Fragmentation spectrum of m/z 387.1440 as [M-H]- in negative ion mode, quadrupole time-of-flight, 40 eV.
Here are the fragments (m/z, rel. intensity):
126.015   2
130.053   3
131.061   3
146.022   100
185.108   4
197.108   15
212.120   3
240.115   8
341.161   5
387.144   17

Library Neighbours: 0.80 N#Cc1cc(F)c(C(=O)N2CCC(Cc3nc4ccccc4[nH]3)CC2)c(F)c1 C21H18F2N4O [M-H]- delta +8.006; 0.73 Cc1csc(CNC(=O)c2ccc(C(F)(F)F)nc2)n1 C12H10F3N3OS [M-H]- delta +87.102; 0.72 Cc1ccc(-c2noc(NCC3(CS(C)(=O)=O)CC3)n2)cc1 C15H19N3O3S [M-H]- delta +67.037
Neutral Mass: 388.1511
Formula: C20H19F3N4O
Smiles: O=C(c1ccncc1C(F)(F)F)N1CCC(Cc2nc3ccccc3[nH]2)CC1
